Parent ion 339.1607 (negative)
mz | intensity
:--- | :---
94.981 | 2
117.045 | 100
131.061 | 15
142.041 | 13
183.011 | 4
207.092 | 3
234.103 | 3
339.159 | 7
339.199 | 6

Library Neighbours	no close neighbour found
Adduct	[M-H]-
Candidate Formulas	C14H24N6O2S (-0.5 ppm), C12H18F2N10 (-1.2 ppm), C22H20N4 (-2.4 ppm), C16H25ClN4O2 (+4.0 ppm), C9H19F3N10O (-4.6 ppm); 20 CHNOPSFCl formulas within 5 ppm
Formula	C22H20N4
Fragments	142.041 C8H4N3-; 131.061 C8H7N2-
Class	Benzodiazines
Smiles	c1ccc(CNc2nc(NCc3ccccc3)c3ccccc3n2)cc1
Name	DBeQ
Instrument	Orbitrap ID-X
Collision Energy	NCE 45
